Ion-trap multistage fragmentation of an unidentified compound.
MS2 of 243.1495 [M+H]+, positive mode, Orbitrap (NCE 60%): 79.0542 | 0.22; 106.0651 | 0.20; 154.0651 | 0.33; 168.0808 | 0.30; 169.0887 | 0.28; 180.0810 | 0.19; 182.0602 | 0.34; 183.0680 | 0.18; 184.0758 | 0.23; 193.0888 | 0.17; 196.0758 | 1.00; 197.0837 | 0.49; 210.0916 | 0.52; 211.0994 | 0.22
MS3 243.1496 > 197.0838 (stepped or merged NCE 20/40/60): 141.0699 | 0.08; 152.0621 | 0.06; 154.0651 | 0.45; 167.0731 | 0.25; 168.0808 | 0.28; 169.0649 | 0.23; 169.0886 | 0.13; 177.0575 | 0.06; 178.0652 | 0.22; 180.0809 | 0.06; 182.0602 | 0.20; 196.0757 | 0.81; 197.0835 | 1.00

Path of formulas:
C15H19N2O+ -(C2H8N)-> C13H11NO+
What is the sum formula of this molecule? C15H18N2O. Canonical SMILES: CC=C1C2C=C(C)CC1(N)c1ccc(=O)[nH]c1C2. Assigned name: Huperzine A.
